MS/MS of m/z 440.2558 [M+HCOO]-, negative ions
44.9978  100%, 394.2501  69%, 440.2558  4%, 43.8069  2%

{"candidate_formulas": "C24H33N3O2 (+0.8 ppm), C21H34FN3O3 (-2.1 ppm), C17H30FN9O (+4.7 ppm); 17 CHNOPSFCl formulas within 5 ppm", "formula": "C24H33N3O2", "groups": "amide, benzene ring, piperidine", "smiles": "N1(C(=O)c2[nH]c(C)c(C)c2C)CCC(CC(=O)NCc2ccc(CC)cc2)CC1", "instrument": "Orbitrap ID-X", "collision_energy": "NCE 15%"}
